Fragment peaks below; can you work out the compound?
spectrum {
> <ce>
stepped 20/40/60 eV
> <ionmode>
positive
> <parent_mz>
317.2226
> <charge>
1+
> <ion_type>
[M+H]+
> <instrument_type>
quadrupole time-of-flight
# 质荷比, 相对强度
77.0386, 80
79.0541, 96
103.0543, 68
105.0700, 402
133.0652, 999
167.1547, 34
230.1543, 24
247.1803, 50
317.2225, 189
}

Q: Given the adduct [M+H]+, what is the neutral mass? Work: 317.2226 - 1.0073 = 316.2153 Da.
Q: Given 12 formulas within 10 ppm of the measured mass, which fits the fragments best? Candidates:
C19H28N2O2 +0.8 ppm, 100%
C14H29ClN6 +3.5 ppm, 66%
C12H25FN8O +5.7 ppm, 39%
C15H24N8 +9.3 ppm, 39%
Final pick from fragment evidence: C19H28N2O2, at +0.8 ppm, RDBE 7.
The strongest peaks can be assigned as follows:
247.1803 C15H23N2O+, loss of C4H6O
167.1547 C10H19N2+, loss of C9H10O2
133.0652 C9H9O+, loss of C10H20N2O
105.0700 C8H9+, loss of C11H20N2O2
103.0543 C8H7+, loss of C11H22N2O2
79.0541 C6H7+, loss of C13H22N2O2
77.0386 C6H5+, loss of C13H24N2O2; phenyl
Structure: Cc1ccc(C(=O)N2CCCC(CNC(=O)C(C)C)C2)c(C)c1 (C19H28N2O2).
